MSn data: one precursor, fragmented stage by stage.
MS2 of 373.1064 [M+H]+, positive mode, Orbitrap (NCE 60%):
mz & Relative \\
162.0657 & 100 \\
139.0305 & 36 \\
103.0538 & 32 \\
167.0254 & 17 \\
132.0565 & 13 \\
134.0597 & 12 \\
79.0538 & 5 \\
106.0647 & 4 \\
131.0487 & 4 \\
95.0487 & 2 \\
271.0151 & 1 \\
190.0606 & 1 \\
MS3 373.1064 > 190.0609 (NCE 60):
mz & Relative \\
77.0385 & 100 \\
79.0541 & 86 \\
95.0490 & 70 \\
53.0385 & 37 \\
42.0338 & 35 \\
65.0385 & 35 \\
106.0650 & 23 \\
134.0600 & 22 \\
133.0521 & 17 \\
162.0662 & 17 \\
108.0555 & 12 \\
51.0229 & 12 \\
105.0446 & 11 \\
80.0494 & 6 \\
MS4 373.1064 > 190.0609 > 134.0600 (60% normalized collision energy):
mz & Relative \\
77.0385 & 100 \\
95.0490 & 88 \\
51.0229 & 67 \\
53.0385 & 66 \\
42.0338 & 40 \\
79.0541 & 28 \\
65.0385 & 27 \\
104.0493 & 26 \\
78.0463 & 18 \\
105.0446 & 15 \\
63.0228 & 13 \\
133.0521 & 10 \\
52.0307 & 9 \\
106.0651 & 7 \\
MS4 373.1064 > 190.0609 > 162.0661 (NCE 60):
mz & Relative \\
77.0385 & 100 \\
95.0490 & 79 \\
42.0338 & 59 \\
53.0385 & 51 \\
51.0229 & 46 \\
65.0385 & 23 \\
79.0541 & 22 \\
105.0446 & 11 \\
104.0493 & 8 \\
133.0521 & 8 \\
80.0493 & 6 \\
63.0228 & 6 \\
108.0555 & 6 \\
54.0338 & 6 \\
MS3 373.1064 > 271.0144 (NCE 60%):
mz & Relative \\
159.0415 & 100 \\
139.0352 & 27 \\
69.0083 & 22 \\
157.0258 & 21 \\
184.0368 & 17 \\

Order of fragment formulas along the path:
C18H18ClN4O3+ -(C9H10ClNO)-> C9H8N3O2+ -(CN2O)-> C8H8NO+
C18H18ClN4O3+ -(C9H10ClNO)-> C9H8N3O2+ -(CO)-> C8H8N3O+
Formula: C18H17ClN4O3
Smiles: C1COc2c(Cl)cccc2C1NC(=O)Cc1c(C)nc2cc[nH]n2c1=O
